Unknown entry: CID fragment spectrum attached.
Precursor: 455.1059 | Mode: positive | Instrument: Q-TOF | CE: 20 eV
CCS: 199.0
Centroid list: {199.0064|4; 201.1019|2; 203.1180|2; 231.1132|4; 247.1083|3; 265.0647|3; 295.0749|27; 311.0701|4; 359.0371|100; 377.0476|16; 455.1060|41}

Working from [M+H]+: M = 455.1059 - 1.0073 = 454.0986 Da.
A 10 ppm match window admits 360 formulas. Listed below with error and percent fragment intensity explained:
C26H18N2O4S -0.2 ppm, 100%
C24H12F2N6O2 -0.8 ppm, 100%
C18H22N4O6S2 +1.2 ppm, 100%
No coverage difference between C18H22N4O6S2 and C26H18N2O4S was observed; formula = C18H22N4O6S2 (+1.2 ppm, RDBE 10).
Major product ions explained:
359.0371 C13H15N2O6S2+, loss of C5H8N2
295.0749 C13H15N2O4S+, loss of C5H8N2O2S
199.0064 C8H7O4S+, loss of C10H16N4O2S
The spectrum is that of 1-{5-[(3,5-dimethyl-1H-pyrazol-1-yl)sulfonyl]-2,4-dimethoxybenzenesulfonyl}-3,5-dimethyl-1H-pyrazole, C18H22N4O6S2, SMILES COc1cc(OC)c(S(=O)(=O)n2nc(C)cc2C)cc1S(=O)(=O)n1nc(C)cc1C.
